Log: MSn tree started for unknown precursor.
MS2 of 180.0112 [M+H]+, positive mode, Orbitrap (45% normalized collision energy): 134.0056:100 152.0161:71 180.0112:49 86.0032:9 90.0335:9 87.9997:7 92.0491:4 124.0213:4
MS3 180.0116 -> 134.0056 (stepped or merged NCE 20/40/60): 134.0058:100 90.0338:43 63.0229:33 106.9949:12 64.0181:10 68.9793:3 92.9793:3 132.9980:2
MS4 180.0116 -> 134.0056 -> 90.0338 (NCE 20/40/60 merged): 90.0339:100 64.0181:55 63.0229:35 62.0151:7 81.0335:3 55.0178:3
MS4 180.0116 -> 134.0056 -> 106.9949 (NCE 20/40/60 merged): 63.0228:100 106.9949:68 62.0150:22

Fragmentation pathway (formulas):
C8H6NO2S+ -(CH2O2)-> C7H4NS+ -(CS)-> C6H4N+
C8H6NO2S+ -(CH2O2)-> C7H4NS+ -(CHN)-> C6H3S+
{"formula": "C8H5NO2S", "smiles": "O=C(O)c1nc2ccccc2s1", "name": "Benzothiazole-2-carboxylic acid"}
